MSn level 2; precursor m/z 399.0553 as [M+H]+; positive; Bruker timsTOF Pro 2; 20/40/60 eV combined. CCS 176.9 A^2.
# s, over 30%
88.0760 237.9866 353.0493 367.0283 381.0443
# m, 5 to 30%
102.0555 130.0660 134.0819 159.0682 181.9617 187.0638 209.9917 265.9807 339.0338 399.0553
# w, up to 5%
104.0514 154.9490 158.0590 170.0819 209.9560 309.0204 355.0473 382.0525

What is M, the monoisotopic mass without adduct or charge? 398.0477
MolecularFormula: C16H19BrN2O5
Top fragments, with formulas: 381.0443 C16H18BrN2O4+; 367.0283 C15H16BrN2O4+; 353.0493 C15H18BrN2O3+; 237.9866 C10H9BrNO+; 88.0760 C4H10NO+
Neutral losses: H2O (water) to 381.0443, CH4O (methanol) to 367.0283, CH2O2 (formic acid (or H2O + CO)) to 353.0493
Functional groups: carboxylic acid, amide, lactam, methoxy, benzene ring, aryl bromide
Structure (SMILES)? COCCN(CC(=O)O)C(=O)C1CCN(c2ccccc2Br)C1=O
Known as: 2-{1-[1-(2-bromophenyl)-2-oxopyrrolidin-3-yl]-N-(2-methoxyethyl)formamido}acetic acid
